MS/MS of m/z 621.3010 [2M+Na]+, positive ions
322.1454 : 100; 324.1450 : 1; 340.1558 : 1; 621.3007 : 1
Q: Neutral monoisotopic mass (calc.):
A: 299.1555
Q: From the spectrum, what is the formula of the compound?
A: C15H25NO3S
Q: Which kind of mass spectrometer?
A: Bruker timsTOF Pro 2
Q: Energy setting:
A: 20 eV
Q: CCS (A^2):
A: 255.0
